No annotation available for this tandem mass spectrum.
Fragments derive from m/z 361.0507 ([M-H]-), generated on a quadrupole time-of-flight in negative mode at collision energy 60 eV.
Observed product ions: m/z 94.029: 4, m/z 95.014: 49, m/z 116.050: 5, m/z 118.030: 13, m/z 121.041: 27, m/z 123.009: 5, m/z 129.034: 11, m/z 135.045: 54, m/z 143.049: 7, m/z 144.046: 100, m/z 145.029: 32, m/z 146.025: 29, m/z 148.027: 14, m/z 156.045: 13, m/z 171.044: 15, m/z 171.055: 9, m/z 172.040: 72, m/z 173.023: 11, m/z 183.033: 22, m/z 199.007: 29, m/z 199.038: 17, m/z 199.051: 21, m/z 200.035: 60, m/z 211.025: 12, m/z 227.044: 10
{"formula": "C16H14N2O6S", "name": "N-(3-oxo-3,4-dihydro-2H-1,4-benzoxazin-6-yl)-2,3-dihydro-1,4-benzodioxine-6-sulfonamide", "smiles": "O=C1COc2ccc(NS(=O)(=O)c3ccc4c(c3)OCCO4)cc2N1"}
